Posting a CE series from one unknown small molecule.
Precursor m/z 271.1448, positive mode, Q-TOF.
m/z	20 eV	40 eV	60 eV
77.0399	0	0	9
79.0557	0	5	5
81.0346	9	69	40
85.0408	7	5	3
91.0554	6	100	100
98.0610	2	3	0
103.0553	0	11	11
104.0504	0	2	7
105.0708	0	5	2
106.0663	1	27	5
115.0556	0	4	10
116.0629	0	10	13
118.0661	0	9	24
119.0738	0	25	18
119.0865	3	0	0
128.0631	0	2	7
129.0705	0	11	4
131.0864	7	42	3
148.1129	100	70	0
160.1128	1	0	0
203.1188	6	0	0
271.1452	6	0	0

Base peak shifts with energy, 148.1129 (C10H14N+) first, then 91.0554 (C7H7+) at the top of the ramp.
Question: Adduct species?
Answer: [M+H]+
Question: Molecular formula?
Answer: C16H18N2O2
Question: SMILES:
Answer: O=C(NCc1ccco1)NCC1(c2ccccc2)CC1
